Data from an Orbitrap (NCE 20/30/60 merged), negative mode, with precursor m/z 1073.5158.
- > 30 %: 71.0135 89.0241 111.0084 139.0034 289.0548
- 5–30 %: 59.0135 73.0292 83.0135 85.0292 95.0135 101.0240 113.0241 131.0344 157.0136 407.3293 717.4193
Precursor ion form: [M-H]-. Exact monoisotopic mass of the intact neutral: 1074.5247. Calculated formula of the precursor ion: C52H81O23-. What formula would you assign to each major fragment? 717.4193 C40H61O11-, 113.0241 C5H5O3-, 111.0084 C5H3O3-, 89.0241 C3H5O3-, 85.0292 C4H5O2-, 83.0135 C4H3O2-, 71.0135 C3H3O2-, 59.0135 C2H3O2-. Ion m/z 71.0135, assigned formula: C3H3O2-. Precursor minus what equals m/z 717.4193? C12H20O12. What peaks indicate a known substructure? 113.0241 = hexuronic-acid or hexose ring fragment; 59.0135 = acetate or sugar cross-ring ion. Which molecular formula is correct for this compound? C52H82O23. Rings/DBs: 12. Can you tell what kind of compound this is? Lipids and lipid-like molecules > Prenol lipids > Terpene glycosides. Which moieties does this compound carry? carboxylic acid, ester, alcohol, glycoside. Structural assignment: CC1(C)CCC2(C(=O)OC3OC(CO)C(O)C(O)C3O)C(O)CC3(C)C(=CCC4C5(C)CCC(OC6OC(C(=O)O)C(OC7OCC(O)C(O)C7O)C(OC7OCC(O)(CO)C7O)C6O)C(C)(C)C5CCC43C)C2C1.
